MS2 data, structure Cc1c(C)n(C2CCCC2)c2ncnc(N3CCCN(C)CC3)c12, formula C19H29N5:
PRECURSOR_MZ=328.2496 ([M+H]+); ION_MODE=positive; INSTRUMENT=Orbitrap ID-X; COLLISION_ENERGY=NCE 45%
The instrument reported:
+++ (>30%)	72.0807 [C4H10N+]	203.1292 [C11H15N4+]	271.1920 [C16H23N4+]
++ (5-30%)	162.0900 [C8H10N4+]	175.0979 [C9H11N4+]	189.1135 [C10H13N4+]
+ (<5%)	70.0651 [C4H8N+]	98.0964 [C6H12N+]	121.0646	257.1754 [C15H21N4+]	328.2495 [C19H30N5+]
